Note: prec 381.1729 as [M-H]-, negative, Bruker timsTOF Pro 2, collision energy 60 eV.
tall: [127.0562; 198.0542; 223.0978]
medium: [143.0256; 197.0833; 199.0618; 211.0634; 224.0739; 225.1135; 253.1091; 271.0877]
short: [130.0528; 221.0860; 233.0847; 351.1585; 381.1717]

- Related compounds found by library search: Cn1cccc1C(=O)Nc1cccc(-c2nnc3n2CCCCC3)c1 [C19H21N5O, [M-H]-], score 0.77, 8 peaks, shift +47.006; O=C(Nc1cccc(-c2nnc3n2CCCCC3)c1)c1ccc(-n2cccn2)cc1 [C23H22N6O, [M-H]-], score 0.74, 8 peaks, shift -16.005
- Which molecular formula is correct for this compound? C24H22N4O
- Can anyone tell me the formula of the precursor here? C24H21N4O-
- What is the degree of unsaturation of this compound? 16
- What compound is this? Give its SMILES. O=C(Nc1cccc(-c2nnc3n2CCCCC3)c1)c1ccc2ccccc2c1
